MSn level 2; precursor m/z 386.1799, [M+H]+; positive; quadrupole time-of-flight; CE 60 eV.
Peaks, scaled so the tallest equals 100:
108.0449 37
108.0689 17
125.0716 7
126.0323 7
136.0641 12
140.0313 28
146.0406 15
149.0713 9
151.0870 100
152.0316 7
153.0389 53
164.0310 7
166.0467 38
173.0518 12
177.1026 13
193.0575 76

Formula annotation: C20H21F2N5O
Inferred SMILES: COc1ccnc(N2CCN(Cc3ccn(-c4ccc(F)cc4F)n3)CC2)c1
Identity: 1-{[1-(2,4-difluorophenyl)-1H-pyrazol-3-yl]methyl}-4-(4-methoxypyridin-2-yl)piperazine
